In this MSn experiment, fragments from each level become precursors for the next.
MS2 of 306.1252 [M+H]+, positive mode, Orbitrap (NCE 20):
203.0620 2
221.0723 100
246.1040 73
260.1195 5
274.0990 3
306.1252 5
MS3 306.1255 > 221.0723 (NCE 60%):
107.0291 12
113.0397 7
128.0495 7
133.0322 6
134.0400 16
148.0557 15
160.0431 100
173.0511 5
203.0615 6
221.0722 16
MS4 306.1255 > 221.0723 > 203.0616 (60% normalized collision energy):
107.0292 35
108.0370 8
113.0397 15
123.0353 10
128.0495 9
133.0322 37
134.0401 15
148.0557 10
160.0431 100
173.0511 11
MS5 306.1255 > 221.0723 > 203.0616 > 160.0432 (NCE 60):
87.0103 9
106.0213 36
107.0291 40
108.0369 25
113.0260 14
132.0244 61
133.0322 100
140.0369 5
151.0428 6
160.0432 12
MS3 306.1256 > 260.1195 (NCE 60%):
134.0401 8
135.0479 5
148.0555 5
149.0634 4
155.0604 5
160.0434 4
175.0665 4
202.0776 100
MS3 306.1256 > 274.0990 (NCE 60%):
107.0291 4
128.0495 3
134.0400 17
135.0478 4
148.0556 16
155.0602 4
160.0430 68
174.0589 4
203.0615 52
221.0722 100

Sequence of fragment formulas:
C15H17FN3O3+ -(CH2O2)-> C14H15FN3O+
C15H17FN3O3+ -(CH4O)-> C14H13FN3O2+
- Determine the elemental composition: C15H16FN3O3
- Connectivity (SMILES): COC(=O)C(C)NC(=O)c1cc(C)n(-c2cccc(F)c2)n1
